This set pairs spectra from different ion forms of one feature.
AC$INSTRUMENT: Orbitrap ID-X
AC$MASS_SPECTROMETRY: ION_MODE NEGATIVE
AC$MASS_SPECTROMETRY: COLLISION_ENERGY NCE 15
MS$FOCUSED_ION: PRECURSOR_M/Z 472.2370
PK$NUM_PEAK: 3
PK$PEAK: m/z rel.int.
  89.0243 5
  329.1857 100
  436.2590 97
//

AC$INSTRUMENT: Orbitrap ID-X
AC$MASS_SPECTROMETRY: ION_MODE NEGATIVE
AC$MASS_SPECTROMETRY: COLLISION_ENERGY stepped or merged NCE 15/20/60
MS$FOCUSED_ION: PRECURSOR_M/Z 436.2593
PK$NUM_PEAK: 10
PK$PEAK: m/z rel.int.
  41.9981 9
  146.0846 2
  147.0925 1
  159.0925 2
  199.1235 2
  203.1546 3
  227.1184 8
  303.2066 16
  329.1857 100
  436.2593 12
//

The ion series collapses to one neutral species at 437.2676 from 472.2370 as [M+Cl]-, 437.2666 from 436.2593 as [M-H]-.
formula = C26H35N3O3
fragments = from the [M-H]- precursor, 329.1857 C19H25N2O3-, 303.2066 C18H27N2O2-, 227.1184 C14H15N2O-, 41.9981 CNO-
class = Benzenoids > Benzene and substituted derivatives > N-phenylureas
smiles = Cc1ccc(NC(=O)Nc2cc(C3CC3C(=O)O)ccc2N(CC(C)C)CC(C)C)cc1
name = IDO-IN-4
